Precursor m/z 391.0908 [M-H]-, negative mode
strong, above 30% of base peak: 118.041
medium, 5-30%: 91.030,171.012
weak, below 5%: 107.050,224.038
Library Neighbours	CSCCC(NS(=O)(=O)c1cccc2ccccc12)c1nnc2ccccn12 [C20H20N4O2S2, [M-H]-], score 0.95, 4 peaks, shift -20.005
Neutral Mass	392.0977
Formula	C17H20N4O3S2
Fragments	171.012 C7H7O3S-; 118.041 C6H4N3-
Groups	methoxy; sulfonamide; thioether; benzene ring; pyridine
Smiles	COc1ccc(S(=O)(=O)NC(CCSC)c2nnc3ccccn23)cc1
Instrument	Bruker timsTOF Pro 2
Collision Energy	40 eV
Ccs	189.1
